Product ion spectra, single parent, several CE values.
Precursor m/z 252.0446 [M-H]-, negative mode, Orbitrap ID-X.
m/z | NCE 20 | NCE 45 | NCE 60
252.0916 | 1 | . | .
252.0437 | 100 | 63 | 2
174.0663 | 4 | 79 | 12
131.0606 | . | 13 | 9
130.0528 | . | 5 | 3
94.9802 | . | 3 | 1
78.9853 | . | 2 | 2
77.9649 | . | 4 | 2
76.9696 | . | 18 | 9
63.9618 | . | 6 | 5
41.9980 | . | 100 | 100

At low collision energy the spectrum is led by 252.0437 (C10H10N3O3S-); at high energy, 41.9980 (CNO-) takes over.
FRAGMENTS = 174.0663 C9H8N3O-; 131.0606 C8H7N2-; 76.9696 CHO2S-; 41.9980 CNO-
FORMULA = C10H11N3O3S
SMILES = Cc1[nH]nc2ccc(C(=O)NS(C)(=O)=O)cc12
